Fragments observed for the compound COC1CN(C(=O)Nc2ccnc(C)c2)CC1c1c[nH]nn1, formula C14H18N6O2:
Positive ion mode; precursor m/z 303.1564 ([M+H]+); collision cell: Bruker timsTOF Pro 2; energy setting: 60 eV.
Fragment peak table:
80.050	6
92.050	3
107.061	4
117.058	3
119.025	8
130.066	6
134.048	5
135.056	100
Ion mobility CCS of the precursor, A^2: 179.2
